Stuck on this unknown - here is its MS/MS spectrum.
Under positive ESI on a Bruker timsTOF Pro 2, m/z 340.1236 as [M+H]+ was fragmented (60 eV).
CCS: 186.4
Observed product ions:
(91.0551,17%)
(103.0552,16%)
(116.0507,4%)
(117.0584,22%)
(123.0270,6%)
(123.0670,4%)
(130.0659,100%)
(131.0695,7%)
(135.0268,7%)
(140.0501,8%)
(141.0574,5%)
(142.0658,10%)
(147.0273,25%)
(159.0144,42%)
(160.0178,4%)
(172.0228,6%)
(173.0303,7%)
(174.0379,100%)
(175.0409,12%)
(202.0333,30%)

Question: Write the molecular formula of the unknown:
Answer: C17H17N5OS
Question: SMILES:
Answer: n1nc2n(c1C)CCN(C(=O)c1csc(-c3ccc(C)cc3)n1)C2
Question: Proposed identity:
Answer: 4-{3-methyl-5H,6H,7H,8H-[1,2,4]triazolo[4,3-a]pyrazine-7-carbonyl}-2-(4-methylphenyl)-1,3-thiazole
